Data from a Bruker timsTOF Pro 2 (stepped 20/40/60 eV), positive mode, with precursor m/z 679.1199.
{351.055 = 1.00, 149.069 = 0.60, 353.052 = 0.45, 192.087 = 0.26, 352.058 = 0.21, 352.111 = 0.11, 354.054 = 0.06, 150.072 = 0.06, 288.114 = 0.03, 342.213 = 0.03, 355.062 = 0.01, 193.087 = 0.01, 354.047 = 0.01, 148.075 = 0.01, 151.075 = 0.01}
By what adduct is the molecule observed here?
[2M+Na]+
Deduce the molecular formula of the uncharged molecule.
C14H17ClN2O3S
Candidate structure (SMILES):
NC(=O)C1CCCN(C(=O)CS(=O)c2cccc(Cl)c2)C1
